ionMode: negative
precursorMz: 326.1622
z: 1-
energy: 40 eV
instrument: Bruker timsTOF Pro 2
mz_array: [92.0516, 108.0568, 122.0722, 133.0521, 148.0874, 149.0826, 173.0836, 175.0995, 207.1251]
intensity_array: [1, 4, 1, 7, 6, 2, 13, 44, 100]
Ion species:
[M-H]-
Molecular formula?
C17H21N5O2
Enter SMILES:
COC1CC(c2nc(C3CC3)n[nH]2)N(C(=O)Cc2cccnc2)C1
